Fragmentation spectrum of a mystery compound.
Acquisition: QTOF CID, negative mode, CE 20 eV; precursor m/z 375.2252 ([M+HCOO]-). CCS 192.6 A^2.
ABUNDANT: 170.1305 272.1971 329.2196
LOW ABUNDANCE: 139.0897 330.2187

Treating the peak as [M+HCOO]- leaves a neutral of 375.2252 - 44.9982 = 330.2270 Da.
Of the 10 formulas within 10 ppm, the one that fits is C15H30N4O4 (+0.9 ppm, RDBE 3).
Here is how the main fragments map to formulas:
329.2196 C15H29N4O4-, loss of formic acid from the adduct (CH2O2)
170.1305 C8H16N3O-, loss of C8H15NO5
Structural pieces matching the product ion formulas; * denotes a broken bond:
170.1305 *N1CCCCC1CNC(=O)NC
Answer: C15H30N4O4, CNC(=O)NCC1CCCCN1C(=O)NC(CCOC)COC
Why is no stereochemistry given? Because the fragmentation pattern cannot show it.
